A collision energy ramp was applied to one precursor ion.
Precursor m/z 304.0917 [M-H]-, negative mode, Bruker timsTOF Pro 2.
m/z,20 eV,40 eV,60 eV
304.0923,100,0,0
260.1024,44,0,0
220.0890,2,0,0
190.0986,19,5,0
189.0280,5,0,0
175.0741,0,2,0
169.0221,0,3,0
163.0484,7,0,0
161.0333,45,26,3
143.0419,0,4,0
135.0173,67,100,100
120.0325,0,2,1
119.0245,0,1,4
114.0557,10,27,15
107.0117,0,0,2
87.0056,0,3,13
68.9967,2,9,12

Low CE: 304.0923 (C12H13F3N3O3-) most intense. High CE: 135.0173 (C4H2F3N2-) most intense.
Question: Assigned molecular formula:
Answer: C12H14F3N3O3
Question: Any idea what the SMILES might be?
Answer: CC(C(=O)N1CCCC1C(=O)O)n1ccc(C(F)(F)F)n1
Question: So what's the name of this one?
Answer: 1-{2-[3-(trifluoromethyl)-1H-pyrazol-1-yl]propanoyl}pyrrolidine-2-carboxylic acid
